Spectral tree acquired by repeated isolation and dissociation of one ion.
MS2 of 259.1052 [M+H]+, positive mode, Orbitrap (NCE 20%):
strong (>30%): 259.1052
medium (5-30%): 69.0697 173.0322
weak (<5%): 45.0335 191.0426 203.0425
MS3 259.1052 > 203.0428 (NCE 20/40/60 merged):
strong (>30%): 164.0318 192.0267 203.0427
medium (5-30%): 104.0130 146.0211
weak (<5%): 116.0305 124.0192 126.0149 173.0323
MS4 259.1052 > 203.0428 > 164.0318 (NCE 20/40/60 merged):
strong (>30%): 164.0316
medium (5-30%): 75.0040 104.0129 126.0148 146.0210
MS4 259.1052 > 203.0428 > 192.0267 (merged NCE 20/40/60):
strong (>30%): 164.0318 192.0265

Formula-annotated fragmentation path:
C12H14F3N2O+ -(C4H8)-> C8H6F3N2O+ -(C2HN)-> C6H5F3NO+
What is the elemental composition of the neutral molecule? C12H13F3N2O
So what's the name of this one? (S)-4-Isopropyl-2-(4-(trifluoromethyl)pyridin-2-yl)-4,5-dihydrooxazole
Annotation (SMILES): FC(F)(F)c1ccnc(C2=NC(C(C)C)CO2)c1
